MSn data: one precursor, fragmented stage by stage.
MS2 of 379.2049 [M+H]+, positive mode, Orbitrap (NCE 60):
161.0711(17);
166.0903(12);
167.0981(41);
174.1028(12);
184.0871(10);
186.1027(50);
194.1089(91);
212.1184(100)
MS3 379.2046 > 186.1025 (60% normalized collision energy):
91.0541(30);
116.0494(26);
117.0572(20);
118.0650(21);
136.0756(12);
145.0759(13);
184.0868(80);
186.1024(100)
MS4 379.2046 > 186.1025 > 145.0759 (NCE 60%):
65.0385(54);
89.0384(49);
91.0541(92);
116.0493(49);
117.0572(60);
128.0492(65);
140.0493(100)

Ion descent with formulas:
C21H24FN6+ -(C10H12FN3)-> C11H12N3+ -(C2H3N)-> C9H9N2+
formula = C21H23FN6
smiles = Cc1nc(C2CC2)nc(N2CCN(c3nc4c(cc3C#N)CCC4)CC2)c1F
